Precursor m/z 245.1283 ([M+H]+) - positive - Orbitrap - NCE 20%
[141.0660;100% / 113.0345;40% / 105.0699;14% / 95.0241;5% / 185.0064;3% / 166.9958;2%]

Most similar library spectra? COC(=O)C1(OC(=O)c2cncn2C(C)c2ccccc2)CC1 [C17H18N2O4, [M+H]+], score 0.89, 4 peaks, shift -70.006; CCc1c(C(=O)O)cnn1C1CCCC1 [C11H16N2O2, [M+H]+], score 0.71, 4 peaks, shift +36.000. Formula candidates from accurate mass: C14H16N2O2 (-0.6 ppm), C11H20ClF3 (+1.9 ppm), C9H17ClN6 (+2.9 ppm), C9H16F4N2O (+4.7 ppm); 7 CHNOPSFCl formulas within 5 ppm. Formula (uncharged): C14H16N2O2. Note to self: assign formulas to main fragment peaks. 141.0660 C6H9N2O2+; 113.0345 C4H5N2O2+; 105.0699 C8H9+. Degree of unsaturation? 8. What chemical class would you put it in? Imidazoles. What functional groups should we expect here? ester; benzene ring; imidazole. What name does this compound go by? Etomidate. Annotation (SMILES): CCOC(=O)c1cncn1C(C)c1ccccc1.
